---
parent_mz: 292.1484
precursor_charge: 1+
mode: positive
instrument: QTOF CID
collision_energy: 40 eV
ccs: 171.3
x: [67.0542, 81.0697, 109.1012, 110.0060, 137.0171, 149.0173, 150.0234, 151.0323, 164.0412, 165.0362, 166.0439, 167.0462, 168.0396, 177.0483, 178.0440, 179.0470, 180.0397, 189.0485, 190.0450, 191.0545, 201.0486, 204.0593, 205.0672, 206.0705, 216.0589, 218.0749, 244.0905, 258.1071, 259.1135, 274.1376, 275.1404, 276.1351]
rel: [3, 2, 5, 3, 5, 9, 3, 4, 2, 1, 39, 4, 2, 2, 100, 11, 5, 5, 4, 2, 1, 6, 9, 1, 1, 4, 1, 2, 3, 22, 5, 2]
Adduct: [M+H]+
Formula: C15H21N3OS
Smiles: Cc1nc(NCC2(O)CCCC2(C)C)c2ccsc2n1
